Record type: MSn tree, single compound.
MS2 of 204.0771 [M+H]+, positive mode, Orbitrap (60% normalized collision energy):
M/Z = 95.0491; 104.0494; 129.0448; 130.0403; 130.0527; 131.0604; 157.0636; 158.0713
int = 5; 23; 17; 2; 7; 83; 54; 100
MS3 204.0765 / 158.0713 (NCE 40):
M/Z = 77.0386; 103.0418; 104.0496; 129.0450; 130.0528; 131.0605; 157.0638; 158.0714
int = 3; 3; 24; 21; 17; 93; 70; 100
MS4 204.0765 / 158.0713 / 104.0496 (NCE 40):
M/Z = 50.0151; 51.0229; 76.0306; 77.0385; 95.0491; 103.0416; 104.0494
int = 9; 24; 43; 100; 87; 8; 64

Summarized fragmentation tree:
C10H10N3O2+, minus CH2O2 gives C9H8N3+, minus C2H2N2 gives C7H6N+
{"formula": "C10H9N3O2", "smiles": "O=C(O)CNc1ncnc2ccccc12"}
